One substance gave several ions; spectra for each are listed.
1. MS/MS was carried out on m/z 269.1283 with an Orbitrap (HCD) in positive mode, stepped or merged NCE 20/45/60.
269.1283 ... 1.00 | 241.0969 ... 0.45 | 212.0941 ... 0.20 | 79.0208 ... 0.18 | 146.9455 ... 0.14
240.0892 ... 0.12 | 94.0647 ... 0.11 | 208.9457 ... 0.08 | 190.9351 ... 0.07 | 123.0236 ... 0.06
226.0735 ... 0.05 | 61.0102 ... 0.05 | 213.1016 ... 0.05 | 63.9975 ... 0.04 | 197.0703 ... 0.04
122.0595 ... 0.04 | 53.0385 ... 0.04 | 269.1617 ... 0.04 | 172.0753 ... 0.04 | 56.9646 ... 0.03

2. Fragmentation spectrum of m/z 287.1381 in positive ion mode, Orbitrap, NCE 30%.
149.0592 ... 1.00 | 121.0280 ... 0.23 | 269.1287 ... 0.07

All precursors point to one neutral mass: 286.1316 from 269.1283 as [M+H-H2O]+, 286.1308 from 287.1381 as [M+H]+.
- Proposed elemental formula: C16H18N2O3
- Which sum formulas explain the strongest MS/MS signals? from the [M+H-H2O]+ precursor, 241.0969 C14H13N2O2+, 240.0892 C14H12N2O2+, 226.0735 C13H10N2O2+, 212.0941 C13H12N2O+, 94.0647 C6H8N+
- Structure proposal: CCOc1ccc(C(=O)Nc2c(C)ccn(C)c2=O)cc1
